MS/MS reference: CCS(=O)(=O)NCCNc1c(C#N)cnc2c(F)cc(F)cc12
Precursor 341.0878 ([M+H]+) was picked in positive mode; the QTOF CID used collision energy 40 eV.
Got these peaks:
{101.0602, 5}
{136.0430, 11} (C4H10NO2S+)
{205.0570, 7} (C11H7F2N2+)
{206.0532, 100} (C10H6F2N3+)
{218.0525, 12} (C11H6F2N3+)
{219.0602, 9}
{232.0679, 6} (C12H8F2N3+)
{247.0786, 4}
CCS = 172.8
